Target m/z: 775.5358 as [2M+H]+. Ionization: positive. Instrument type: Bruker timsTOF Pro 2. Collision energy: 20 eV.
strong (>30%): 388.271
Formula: C21H33N5O2
Precursor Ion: C42H67N10O4+
Fragments: 388.271 C21H34N5O2+
